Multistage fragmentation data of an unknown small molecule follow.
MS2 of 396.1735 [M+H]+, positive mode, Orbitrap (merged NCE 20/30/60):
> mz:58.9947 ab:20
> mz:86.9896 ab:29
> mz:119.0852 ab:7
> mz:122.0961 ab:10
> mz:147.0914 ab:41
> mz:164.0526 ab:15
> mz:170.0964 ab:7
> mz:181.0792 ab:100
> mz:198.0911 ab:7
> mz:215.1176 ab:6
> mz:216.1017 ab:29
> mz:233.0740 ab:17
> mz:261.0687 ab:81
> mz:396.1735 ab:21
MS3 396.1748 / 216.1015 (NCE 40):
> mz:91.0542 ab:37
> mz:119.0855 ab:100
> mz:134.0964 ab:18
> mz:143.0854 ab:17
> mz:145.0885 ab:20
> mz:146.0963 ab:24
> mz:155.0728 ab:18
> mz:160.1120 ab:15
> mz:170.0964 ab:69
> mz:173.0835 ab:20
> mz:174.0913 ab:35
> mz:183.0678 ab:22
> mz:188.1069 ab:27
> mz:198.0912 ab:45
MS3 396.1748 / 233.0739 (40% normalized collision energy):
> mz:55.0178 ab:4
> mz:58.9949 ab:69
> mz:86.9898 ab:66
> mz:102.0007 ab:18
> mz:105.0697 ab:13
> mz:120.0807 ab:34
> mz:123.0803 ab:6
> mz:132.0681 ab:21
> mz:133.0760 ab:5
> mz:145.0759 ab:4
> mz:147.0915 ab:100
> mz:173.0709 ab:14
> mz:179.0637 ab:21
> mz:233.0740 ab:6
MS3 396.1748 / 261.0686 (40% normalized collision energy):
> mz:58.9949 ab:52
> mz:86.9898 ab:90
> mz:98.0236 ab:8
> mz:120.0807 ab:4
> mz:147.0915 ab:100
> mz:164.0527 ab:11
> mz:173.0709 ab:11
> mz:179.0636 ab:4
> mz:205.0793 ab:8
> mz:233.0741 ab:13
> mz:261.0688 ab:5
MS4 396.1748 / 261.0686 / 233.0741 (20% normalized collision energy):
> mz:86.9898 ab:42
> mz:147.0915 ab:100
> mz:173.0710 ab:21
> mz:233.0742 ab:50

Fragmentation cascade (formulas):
C22H26N3O2S+, minus C9H12N2S gives C13H14NO2+
C22H26N3O2S+, minus C10H13NO gives C12H13N2OS+
C22H26N3O2S+, minus C9H13N gives C13H13N2O2S+, minus CO gives C12H13N2OS+
Neutral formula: C22H25N3O2S. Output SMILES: Cc1cc(C)c(NC(=O)CC2SC(Nc3ccc(C)c(C)c3)=NC2=O)c(C)c1.
